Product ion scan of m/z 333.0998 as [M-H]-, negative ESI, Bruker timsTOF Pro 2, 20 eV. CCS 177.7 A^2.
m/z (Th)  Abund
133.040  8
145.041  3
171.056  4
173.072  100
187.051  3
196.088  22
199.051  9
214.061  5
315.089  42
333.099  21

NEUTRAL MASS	334.1066
PRECURSOR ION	C18H13N4O3-
FRAGMENTS	315.089 C18H11N4O2-, 199.051 C11H7N2O2-, 173.072 C10H9N2O-
NEUTRAL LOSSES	H2O (water) to 315.089
FORMULA	C18H14N4O3
RDBE	14
GROUPS	amide; benzene ring; furan; pyrazole; alkyne
SMILES	C#CCNC(=O)c1ccccc1NC(=O)c1cc(-c2ccco2)[nH]n1
NAME	5-(furan-2-yl)-N-{2-[(prop-2-yn-1-yl)carbamoyl]phenyl}-1H-pyrazole-3-carboxamide
